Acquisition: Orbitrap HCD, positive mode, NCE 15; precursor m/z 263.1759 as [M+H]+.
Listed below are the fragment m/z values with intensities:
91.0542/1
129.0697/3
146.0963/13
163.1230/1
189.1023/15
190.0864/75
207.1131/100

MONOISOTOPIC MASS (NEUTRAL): 262.1681
Which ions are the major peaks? 207.1131 C11H15N2O2+; 190.0864 C11H12NO2+; 189.1023 C11H13N2O+
m/z 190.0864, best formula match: C11H12NO2+
In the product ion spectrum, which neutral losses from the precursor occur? C4H8 (butene) to 207.1131
Molecular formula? C15H22N2O2
Molecular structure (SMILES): CC(C)(C)OC(=O)N1CC(N)C(c2ccccc2)C1
